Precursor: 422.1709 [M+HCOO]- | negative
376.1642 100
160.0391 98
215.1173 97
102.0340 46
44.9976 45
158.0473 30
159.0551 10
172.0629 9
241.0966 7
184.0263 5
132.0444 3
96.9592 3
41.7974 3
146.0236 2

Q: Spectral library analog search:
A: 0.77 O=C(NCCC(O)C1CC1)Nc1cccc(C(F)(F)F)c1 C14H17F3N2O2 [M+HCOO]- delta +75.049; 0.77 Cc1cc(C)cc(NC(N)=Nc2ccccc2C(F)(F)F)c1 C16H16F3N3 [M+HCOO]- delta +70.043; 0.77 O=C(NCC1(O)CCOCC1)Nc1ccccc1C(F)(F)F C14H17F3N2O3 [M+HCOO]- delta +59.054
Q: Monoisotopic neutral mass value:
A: 377.1739
Q: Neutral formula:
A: C22H23N3O3
Q: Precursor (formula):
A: C23H24N3O5-
Q: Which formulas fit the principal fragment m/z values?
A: 376.1642 C22H22N3O3-, 241.0966 C14H13N2O2-, 215.1173 C13H15N2O-, 160.0391 C9H6NO2-, 159.0551 C9H7N2O-
Q: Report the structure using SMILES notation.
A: CC(C)Cn1nc(CC(=O)NCC(=O)c2ccccc2)c2ccccc2c1=O
Q: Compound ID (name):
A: EiM08-38448
Q: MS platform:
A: Orbitrap ID-X
Q: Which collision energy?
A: NCE 15/20/60 merged
